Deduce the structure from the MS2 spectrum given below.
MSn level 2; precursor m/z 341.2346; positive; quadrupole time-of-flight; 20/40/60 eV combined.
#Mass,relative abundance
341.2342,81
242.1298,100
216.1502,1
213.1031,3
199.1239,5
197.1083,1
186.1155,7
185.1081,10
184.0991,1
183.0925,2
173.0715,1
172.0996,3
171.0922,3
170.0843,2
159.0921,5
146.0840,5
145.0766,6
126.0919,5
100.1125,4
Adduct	[M+H]+
Neutral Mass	340.2263
Fragments	242.1298 C14H16N3O+, 186.1155 C12H14N2+, 185.1081 C12H13N2+, 145.0766 C9H9N2+, 126.0919 C7H12NO+
Formula	C20H28N4O
Groups	urea; benzene ring; piperidine; imidazole
Smiles	Cc1ccc2[nH]c(C3CCCN(C(=O)N(C)C4CCCC4)C3)nc2c1
